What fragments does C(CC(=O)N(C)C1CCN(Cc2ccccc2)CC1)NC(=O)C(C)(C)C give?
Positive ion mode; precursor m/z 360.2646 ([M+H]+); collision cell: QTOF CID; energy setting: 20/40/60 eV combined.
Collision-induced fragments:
mz = 91.0546 156.1023 174.1281 205.1702 360.2654
RA = 97 8 52 6 100
label = [C7H7+] [C8H14NO2+] [C12H16N+] [C13H21N2+] [C21H34N3O2+]
CCS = 185.6
